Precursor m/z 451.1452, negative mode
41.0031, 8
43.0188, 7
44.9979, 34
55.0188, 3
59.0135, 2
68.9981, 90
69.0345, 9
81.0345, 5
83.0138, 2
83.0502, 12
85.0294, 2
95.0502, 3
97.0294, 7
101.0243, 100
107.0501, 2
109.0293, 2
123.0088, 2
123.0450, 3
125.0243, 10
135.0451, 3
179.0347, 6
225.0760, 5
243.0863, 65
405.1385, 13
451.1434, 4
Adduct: [M+HCOO]-
Candidate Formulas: C17H26O11 (-1.3 ppm), C21H24ClFN2O3 (+2.6 ppm), C16H24F2N4O4S (-4.0 ppm), C16H30ClF2O5P (-4.3 ppm), C18H22N4O7 (-4.6 ppm); 80 CHNOPSFCl formulas within 5 ppm
Formula: C17H26O11
Class: Lipids and lipid-like molecules > Prenol lipids > Terpene glycosides
Np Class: Terpenoids / Monoterpenoids
Smiles: OC1C(CO)OC(OC2OC=C(C(=O)OC)C3C(O)CC(C)(O)C23)C(O)C1O
Name: Shanzhiside methyl ester
Reported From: Barleria lupulina, Lamium amplexicaule, Phlomoides rotata and 35 more
Instrument: Orbitrap ID-X, MSn scans merged into one pseudo-MS2
Collision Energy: stepped or merged NCE 20/30/40/60
